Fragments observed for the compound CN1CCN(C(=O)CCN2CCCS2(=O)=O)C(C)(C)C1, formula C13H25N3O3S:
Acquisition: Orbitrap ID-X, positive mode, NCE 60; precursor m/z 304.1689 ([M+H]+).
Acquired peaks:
- DOMINANT (> 30 %): 98.0598,134.0269
- INTERMEDIATE (5–30 %): 42.0338,55.0177,70.0649,86.0962,112.1119,129.1385
- MINOR (≤ 5 %): 44.0494,219.0801
